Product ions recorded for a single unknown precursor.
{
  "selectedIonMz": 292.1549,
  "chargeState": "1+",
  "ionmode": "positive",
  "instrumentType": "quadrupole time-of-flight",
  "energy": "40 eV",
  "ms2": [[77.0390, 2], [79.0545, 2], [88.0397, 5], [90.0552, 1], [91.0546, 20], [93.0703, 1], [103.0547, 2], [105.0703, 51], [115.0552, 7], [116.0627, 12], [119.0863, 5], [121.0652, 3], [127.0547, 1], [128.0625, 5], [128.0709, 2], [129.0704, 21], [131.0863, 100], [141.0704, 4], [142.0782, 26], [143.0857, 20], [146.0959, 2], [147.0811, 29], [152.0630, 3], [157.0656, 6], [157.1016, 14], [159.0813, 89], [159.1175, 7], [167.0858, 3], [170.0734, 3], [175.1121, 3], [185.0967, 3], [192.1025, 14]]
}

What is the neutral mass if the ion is [M+H]+? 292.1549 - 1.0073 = 291.1476 Da.
Within 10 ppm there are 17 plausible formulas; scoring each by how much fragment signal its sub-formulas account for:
C16H21NO4 +1.9 ppm, 98%
C14H18FN5O -6.6 ppm, 95%
C9H18FN7O3 +7.2 ppm, 97%
C16H22ClN3 -8.9 ppm, 94%
Of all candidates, C16H21NO4 explains the product ions best (+1.9 ppm, RDBE 7).
Key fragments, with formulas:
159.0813 C11H11O+, loss of C5H11NO3
147.0811 C10H11O+, loss of C6H11NO3
142.0782 C11H10+, loss of C5H12NO4
131.0863 C10H11+, loss of C6H11NO4
105.0703 C8H9+, loss of C8H13NO4
Annotation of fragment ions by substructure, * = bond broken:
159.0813 *c1ccc(C2OCCCC2*)cc1
147.0811 *CCOC(*)c1ccc(C)cc1
105.0703 *C(*)c1ccc(C)cc1
Pretty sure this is Cc1ccc(C2OCCCC2C(=O)N(C)CC(=O)O)cc1 - formula checks out as C16H21NO4.
